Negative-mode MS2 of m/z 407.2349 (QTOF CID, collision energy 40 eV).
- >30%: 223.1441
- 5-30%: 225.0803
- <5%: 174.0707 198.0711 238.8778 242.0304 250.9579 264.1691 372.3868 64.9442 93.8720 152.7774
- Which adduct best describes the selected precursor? [M+HCOO]-
- Empirical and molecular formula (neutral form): C21H31FN2O2
- Molecular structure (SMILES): CC(C)(CNC(=O)NC1CCC2(CCOCC2)CC1)c1cccc(F)c1
